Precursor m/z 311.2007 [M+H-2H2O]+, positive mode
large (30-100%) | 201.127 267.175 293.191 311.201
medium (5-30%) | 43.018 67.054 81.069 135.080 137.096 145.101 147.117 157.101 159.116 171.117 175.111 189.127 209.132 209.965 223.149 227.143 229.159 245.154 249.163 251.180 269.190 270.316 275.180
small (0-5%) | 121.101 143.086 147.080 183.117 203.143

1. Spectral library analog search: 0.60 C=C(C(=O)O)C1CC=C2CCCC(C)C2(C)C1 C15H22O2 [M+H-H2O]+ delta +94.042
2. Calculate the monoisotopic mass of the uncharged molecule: 346.2144
3. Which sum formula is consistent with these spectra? C21H30O4
4. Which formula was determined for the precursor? C21H27O2+
5. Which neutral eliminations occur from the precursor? H2O (water) to 293.191; H4O2 (two waters) to 275.180
6. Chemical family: Oxosteroids
7. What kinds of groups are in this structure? ketone; alcohol; steroid-type tetracycle
8. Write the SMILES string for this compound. C12=CCC3C4CC=C(C(C)=O)C4(C)CC(O)C3C1(C)C(O)CC(O)C2
9. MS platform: Orbitrap ID-X
10. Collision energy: NCE 20%
